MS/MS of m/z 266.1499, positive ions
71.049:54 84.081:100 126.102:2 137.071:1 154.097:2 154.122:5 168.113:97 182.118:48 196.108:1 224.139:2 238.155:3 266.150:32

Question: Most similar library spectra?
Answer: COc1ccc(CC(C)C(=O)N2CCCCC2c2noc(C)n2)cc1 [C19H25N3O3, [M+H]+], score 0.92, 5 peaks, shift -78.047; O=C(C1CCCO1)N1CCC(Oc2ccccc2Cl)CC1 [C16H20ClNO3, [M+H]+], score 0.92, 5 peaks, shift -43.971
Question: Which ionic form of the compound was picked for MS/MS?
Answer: [M+H]+
Question: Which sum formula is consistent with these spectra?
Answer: C13H19N3O3
Question: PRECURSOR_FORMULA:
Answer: C13H20N3O3+
Question: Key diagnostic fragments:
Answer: 84.081 = tetrahydropyridinium (piperidine type)
Question: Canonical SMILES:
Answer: Cc1nc(C2CCCCN2C(=O)C2CCCO2)no1
Question: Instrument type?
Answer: Orbitrap ID-X
Question: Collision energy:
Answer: 20% (normalized)
